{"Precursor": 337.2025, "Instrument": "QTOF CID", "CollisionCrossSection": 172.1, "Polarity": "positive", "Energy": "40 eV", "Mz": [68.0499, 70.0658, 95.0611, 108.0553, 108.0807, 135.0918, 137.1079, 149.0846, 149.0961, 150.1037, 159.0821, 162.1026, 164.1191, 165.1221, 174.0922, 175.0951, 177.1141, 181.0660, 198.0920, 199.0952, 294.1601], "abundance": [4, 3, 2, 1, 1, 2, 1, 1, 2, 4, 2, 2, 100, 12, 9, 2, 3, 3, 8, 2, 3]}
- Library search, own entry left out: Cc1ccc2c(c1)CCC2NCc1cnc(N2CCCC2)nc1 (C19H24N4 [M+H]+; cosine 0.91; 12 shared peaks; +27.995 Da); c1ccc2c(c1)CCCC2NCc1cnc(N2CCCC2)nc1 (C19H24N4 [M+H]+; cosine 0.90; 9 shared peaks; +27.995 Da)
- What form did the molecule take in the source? [M+H]+
- Which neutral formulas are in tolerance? C20H24N4O (+0.6 ppm), C16H29FO6 (+1.2 ppm), C10H22F2N10O (+1.8 ppm), C18H29N2O2P (-4.3 ppm); 26 CHNOPSFCl formulas within 10 ppm
- What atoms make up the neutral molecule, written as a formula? C20H24N4O
- Assign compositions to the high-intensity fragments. 294.1601 C18H20N3O+, 174.0922 C11H12NO+, 164.1191 C9H14N3+, 150.1037 C8H12N3+, 68.0499 C4H6N+
- How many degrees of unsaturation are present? 11
- Name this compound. [1-(3-methyl-1-benzofuran-2-yl)ethyl]({[2-(pyrrolidin-1-yl)pyrimidin-5-yl]methyl})amine
- Give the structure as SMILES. Cc1c(C(C)NCc2cnc(N3CCCC3)nc2)oc2ccccc12
